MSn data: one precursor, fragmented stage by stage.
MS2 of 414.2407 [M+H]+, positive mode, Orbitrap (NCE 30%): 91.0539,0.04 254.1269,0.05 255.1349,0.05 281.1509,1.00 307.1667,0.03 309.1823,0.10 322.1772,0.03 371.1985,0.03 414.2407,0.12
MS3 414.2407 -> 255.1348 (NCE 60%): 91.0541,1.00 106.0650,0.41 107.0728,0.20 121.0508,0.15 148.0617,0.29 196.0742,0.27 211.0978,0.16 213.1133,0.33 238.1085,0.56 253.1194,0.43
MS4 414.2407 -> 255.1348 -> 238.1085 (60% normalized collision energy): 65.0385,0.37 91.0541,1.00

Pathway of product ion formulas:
C24H28N7+ -(C11H13N)-> C13H15N6+ -(H3N)-> C13H12N5+
Question: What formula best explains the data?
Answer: C24H27N7
Question: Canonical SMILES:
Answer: Cc1ccc(Nc2nc(N3CCN(Cc4ccccc4)CC3)nc3c2cnn3C)cc1
